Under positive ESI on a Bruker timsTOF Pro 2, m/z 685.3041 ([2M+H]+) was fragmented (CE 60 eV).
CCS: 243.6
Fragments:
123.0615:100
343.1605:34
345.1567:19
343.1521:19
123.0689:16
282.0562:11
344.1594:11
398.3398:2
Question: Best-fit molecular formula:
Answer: C18H19FN4O2
Question: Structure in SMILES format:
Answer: Cc1ccc(CNC(=O)c2cc(N3CCNC(=O)C3)ccn2)cc1F
